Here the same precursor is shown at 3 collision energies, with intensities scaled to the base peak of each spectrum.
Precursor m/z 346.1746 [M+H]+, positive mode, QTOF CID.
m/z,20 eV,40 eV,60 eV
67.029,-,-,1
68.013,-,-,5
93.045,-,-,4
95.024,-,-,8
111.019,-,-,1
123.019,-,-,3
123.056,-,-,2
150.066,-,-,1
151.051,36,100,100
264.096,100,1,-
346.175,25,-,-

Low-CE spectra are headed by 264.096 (C10H13F3N3O2+); high-CE spectra are headed by 151.051 (C7H7N2O2+).
List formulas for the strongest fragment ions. 264.096 C10H13F3N3O2+, 151.051 C7H7N2O2+
Best-fit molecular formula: C16H22F3N3O2
Propose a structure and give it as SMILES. O=C(c1cc2n(n1)CCCO2)N(CCC(F)(F)F)C1CCCCC1
